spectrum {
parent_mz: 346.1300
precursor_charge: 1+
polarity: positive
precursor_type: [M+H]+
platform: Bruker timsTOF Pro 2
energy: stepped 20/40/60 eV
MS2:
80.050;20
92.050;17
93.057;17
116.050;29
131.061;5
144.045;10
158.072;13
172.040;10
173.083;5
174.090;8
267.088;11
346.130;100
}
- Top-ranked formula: C19H15N5O2
- Structure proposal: c1c(O)nc2ccccc2c1C(=O)Nc1cnn(Cc2ccncc2)c1
- So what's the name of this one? 2-hydroxy-N-{1-[(pyridin-4-yl)methyl]-1H-pyrazol-4-yl}quinoline-4-carboxamide
